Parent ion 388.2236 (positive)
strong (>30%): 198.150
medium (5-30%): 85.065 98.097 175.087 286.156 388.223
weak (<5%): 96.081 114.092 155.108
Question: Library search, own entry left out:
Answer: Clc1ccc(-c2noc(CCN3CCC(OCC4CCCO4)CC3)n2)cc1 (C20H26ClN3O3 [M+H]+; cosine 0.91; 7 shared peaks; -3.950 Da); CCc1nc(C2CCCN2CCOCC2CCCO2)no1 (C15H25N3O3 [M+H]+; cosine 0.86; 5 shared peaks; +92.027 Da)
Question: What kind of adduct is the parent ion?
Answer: [M+H]+
Question: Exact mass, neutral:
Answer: 387.2158
Question: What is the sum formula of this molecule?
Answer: C21H29N3O4
Question: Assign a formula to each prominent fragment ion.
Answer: 198.150 C11H20NO2+; 175.087 C10H11N2O+; 85.065 C5H9O+
Question: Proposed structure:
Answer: COc1cc(-c2noc(CN3CCC(OCC4CCCO4)CC3)n2)ccc1C
Question: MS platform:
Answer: Bruker timsTOF Pro 2
Question: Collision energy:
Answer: 20/40/60 eV combined
Question: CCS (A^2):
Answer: 207.7
